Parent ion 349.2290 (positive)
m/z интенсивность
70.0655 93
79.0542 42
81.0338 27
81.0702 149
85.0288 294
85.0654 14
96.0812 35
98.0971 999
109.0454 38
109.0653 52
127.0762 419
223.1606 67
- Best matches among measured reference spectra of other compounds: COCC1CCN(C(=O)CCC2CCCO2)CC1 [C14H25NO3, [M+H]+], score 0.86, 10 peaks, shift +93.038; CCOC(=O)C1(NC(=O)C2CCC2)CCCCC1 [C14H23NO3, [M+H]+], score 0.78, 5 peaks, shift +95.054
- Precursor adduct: [M+H]+
- MolecularFormula: C20H29FN2O2
- Key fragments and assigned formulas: 127.0762 C7H11O2+; 98.0971 C6H12N+; 85.0288 C4H5O2+
- In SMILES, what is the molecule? CN1CCC(N(Cc2ccccc2F)C(=O)CCC2CCCO2)CC1
- Which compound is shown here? N-[(2-fluorophenyl)methyl]-N-(1-methylpiperidin-4-yl)-3-(oxolan-2-yl)propanamide
- Which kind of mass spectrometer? Bruker timsTOF Pro 2
- Collision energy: 40 eV
- Collision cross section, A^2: 181.8
